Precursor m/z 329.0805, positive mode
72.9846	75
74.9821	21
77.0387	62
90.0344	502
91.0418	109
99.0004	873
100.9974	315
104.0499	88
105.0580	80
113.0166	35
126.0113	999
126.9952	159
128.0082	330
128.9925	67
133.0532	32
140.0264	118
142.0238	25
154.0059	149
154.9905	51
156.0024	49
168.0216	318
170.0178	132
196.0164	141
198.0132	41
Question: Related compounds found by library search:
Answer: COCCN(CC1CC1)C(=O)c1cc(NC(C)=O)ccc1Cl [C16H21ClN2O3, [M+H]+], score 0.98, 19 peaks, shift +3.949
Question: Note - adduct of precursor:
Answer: [M+H]+
Question: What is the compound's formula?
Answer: C16H13ClN4O2
Question: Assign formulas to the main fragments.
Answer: 168.0216 C8H7ClNO+, 126.0113 C6H5ClN+, 90.0344 C6H4N+
Question: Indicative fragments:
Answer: 77.0387 = phenyl
Question: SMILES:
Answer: CC(=O)Nc1ccc(Cl)c(C(=O)Nc2ccc3c[nH]nc3c2)c1
Question: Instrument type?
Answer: Bruker timsTOF Pro 2
Question: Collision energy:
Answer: 60 eV
Question: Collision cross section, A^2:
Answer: 173.8
